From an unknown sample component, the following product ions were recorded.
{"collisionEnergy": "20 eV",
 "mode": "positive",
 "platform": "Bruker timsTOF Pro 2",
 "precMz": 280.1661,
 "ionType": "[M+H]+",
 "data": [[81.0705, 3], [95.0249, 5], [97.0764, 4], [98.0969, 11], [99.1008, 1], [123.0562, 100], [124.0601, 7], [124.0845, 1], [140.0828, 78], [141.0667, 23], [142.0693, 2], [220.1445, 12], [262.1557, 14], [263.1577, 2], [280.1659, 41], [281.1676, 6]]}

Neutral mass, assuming [M+H]+: 280.1661 - 1.0073 = 279.1588 Da.
How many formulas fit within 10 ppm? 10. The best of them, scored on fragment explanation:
C14H21N3O3 +1.9 ppm, 93%
C12H26NO4P -4.0 ppm, 53%
C8H22N7O2P +5.6 ppm, 54%
C12H18FN7 -7.0 ppm, 40%
C14H21N3O3 (+1.9 ppm, RDBE 6) gives the best fit to the product ions.
Identify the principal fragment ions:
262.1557 C14H20N3O2+, loss of water (H2O)
220.1445 C12H18N3O+, loss of acetic acid (C2H4O2)
140.0828 C6H10N3O+, loss of C8H12O2
123.0562 C6H7N2O+, loss of C8H15NO2
98.0969 C6H12N+, loss of C8H10N2O3
97.0764 C5H9N2+, loss of C9H13NO3
95.0249 C4H3N2O+, loss of C10H19NO2
81.0705 C6H9+, loss of C8H13N3O3
For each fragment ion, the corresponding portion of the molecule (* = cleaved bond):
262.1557 *C(=O)CC1(NC(=O)c2cnn(CC)c2)CCCCC1
220.1445 *C1(NC(=O)c2cnn(CC)c2)CCCCC1
140.0828 *NC(=O)c1cnn(CC)c1
123.0562 *C(=O)c1cnn(CC)c1
Solution: 2-[1-(1-ethyl-1H-pyrazole-4-amido)cyclohexyl]acetic acid (C14H21N3O3), SMILES CCn1cc(C(=O)NC2(CC(=O)O)CCCCC2)cn1.
